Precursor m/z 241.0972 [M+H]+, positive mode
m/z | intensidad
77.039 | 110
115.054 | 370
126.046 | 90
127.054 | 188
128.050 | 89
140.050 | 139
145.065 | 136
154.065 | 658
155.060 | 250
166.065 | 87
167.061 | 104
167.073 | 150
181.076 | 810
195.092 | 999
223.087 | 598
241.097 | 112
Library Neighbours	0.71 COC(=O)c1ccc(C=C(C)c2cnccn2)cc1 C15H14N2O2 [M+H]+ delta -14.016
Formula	C14H12N2O2
Fragments	223.087 C14H11N2O+; 195.092 C13H11N2+; 181.076 C12H9N2+
Class	Harmala alkaloids
Groups	carboxylic acid, benzene ring, pyridine, indole
Smiles	O=C(O)CCc1nccc2c1[nH]c1ccccc12
Name	3-(9H-pyrido(3,4-b)indol-1-yl)propanoic acid
Reported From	Picrasma quassioides, Eurycoma longifolia, Aerva lanata, Eurycoma harmandiana and 2 more
Instrument	Orbitrap ID-X, MSn scans merged into one pseudo-MS2
Collision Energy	stepped or merged NCE 20/30/40/60
